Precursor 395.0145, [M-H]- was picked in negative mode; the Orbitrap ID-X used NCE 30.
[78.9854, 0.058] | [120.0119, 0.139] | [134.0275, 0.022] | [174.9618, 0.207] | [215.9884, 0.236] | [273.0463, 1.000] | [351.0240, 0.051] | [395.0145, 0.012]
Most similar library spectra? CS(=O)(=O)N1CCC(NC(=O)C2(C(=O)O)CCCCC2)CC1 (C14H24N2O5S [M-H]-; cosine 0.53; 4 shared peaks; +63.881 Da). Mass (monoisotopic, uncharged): 396.0217. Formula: C13H17ClN2O6S2. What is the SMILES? CS(=O)(=O)N1CCCN(S(=O)(=O)c2cc(Cl)cc(C(=O)O)c2)CC1.
